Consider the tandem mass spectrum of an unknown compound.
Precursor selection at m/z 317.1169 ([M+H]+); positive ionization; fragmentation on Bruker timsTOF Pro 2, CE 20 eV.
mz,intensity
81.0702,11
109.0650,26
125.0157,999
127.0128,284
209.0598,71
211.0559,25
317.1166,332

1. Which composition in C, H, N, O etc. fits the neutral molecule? C16H17ClN4O
2. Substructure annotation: amide; benzene ring; aryl chloride
3. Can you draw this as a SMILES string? O=C(Nc1ncn(Cc2ccc(Cl)cc2)n1)C1CC1C1CC1
4. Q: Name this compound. N-{1-[(4-chlorophenyl)methyl]-1H-1,2,4-triazol-3-yl}-[1,1'-bi(cyclopropane)]-2-carboxamide
